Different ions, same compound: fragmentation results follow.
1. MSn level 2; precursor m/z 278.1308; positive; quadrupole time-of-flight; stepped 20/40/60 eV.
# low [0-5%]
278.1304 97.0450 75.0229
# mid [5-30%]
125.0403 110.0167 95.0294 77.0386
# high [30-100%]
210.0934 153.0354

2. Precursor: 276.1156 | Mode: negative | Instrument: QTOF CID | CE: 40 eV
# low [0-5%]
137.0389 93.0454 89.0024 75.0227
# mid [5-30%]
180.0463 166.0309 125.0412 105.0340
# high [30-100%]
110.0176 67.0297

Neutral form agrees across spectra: 277.1235 from 278.1308 as [M+H]+; 277.1229 from 276.1156 as [M-H]-.
MolecularFormula:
C14H16FN3O2
Identify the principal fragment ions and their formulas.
from the [M-H]- precursor, 180.0463 C9H7FNO2-; 166.0309 C8H5FNO2-; 125.0412 C7H6FO-; 105.0340 C7H5O-; 67.0297 C3H3N2-
Report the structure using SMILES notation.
COc1ccc(C(=O)NCCCn2ccnc2)cc1F
Putative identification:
3-fluoro-N-[3-(1H-imidazol-1-yl)propyl]-4-methoxybenzamide
